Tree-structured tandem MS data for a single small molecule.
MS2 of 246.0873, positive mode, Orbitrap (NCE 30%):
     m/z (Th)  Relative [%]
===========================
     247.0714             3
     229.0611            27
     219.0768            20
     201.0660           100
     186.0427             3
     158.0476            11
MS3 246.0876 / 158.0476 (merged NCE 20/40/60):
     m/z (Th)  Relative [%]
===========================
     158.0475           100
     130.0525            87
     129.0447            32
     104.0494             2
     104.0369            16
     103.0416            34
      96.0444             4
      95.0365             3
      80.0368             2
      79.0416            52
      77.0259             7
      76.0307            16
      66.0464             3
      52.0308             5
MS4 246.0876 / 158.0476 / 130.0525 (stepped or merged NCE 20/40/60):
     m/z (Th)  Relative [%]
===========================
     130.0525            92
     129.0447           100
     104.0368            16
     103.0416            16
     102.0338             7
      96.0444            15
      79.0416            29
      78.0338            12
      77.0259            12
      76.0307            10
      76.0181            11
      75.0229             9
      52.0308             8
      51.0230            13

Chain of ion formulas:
C12H12N3O3+, minus C3H6NO2 gives C9H6N2O+, minus CO gives C8H6N2+
ADDUCT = [M+H]+
FORMULA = C12H11N3O3
SMILES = COc1cc(C(N)=O)nc(-c2ccccn2)c1O
NAME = Dipyrimicin B
